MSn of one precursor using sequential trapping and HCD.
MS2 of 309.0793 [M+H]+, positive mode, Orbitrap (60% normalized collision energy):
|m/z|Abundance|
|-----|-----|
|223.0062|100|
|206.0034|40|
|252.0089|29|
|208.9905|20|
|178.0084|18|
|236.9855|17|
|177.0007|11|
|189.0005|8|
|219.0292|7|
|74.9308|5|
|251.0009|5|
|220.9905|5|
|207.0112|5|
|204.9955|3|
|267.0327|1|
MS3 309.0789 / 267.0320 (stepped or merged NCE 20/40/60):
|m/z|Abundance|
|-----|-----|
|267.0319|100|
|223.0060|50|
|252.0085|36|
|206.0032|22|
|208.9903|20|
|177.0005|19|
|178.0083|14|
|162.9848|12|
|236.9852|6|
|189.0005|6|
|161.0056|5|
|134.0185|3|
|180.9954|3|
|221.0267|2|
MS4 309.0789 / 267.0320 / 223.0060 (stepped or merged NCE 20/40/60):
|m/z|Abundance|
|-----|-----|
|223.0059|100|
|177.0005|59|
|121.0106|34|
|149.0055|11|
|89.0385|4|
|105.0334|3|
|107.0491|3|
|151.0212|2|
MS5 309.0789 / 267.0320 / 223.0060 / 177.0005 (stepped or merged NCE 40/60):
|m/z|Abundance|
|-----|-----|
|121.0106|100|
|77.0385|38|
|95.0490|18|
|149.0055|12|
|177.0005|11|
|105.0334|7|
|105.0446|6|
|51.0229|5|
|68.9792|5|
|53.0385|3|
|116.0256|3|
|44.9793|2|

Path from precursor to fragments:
C15H17O5S+, minus C3H6 gives C12H11O5S+, minus C2H4O gives C10H7O4S+, minus CH2O2 gives C9H5O2S+
Question: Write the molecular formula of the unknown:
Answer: C15H16O5S
Question: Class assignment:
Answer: Isothiochromenes
Question: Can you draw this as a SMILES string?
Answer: COc1ccc2cc(C(=O)OC(C)C)sc(=O)c2c1OC
